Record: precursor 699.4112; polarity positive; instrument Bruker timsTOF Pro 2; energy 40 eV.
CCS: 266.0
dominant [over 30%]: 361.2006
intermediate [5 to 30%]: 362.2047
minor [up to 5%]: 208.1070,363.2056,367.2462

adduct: [2M+Na]+
formula: C20H26N4O
fragments: 361.2006 C20H26N4NaO+
rdbe: 10
